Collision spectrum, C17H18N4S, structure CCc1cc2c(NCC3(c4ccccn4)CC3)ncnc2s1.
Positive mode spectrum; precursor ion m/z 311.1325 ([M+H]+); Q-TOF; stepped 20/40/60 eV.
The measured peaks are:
89.039 29
90.047 51
117.058 999
130.065 50
131.072 27
132.081 551
163.033 47
165.036 53
180.059 294
311.133 800
